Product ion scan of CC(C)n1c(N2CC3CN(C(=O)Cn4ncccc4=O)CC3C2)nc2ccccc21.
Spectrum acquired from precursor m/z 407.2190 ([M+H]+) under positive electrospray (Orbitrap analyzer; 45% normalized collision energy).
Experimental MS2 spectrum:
97.0397 150 C4H5N2O+
109.0397 168 C5H5N2O+
127.0503 38
137.0347 360 C6H5N2O2+
229.1450 999 C13H17N4+
271.1921 224 C16H23N4+
365.1727 132 C19H21N6O2+
407.2198 27 C22H27N6O2+
